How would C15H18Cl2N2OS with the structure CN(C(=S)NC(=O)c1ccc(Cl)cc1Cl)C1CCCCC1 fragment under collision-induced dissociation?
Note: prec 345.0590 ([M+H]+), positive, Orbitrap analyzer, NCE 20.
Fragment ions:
74.0056: 999 C2H4NS+, 83.0853: 111 C6H11+, 114.1274: 24 C7H16N+, 156.0838: 712 C8H14NS+, 189.9817: 437 C7H6Cl2NO+,
262.9802: 380 C9H9Cl2N2OS+, 345.0579: 64 C15H19Cl2N2OS+
